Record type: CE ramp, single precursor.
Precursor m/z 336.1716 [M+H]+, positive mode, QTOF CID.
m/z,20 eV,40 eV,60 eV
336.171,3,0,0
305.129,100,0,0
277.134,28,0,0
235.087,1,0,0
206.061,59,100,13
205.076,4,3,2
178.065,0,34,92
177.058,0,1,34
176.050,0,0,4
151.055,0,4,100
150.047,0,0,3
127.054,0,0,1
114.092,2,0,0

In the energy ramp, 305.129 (C19H17N2O2+) starts as the base peak and 151.055 (C12H7+) ends as it.
Proposed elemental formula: C20H21N3O2. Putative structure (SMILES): CNC(=O)C(C)(C)CNC(=O)c1ccccc1-c1ccccc1C#N.
